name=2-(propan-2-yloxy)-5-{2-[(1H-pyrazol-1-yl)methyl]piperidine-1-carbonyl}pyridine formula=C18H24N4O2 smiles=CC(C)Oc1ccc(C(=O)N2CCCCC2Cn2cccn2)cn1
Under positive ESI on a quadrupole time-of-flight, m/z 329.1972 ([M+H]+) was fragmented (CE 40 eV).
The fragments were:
(94.029,0.02) [C5H4NO+]; (98.097,0.10) [C6H12N+]; (122.024,0.40) [C6H4NO2+]; (219.113,1.00) [C12H15N2O2+]; (261.160,0.02) [C15H21N2O2+]
Ion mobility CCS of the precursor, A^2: 184.8
